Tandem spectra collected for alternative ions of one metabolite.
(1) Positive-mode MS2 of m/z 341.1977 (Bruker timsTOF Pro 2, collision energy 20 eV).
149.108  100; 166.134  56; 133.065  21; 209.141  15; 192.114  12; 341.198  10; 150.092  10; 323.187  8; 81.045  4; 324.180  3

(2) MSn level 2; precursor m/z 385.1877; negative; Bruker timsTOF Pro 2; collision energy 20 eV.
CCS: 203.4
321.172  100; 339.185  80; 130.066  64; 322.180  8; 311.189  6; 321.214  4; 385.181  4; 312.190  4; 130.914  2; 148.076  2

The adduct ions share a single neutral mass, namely 340.1904 from 341.1977 as [M+H]+, 340.1895 from 385.1877 as [M+HCOO]-.
MolecularFormula:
C19H24N4O2
Main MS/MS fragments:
from the [M+H]+ precursor, 209.141 C10H17N4O+, 192.114 C10H14N3O+, 166.134 C9H16N3+, 149.108 C9H13N2+, 133.065 C9H9O+
Structure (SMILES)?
O=C(NCc1ccn(C2CCCC2)n1)NC1c2ccccc2CC1O
What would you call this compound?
1-[(1-cyclopentyl-1H-pyrazol-3-yl)methyl]-3-(2-hydroxy-2,3-dihydro-1H-inden-1-yl)urea
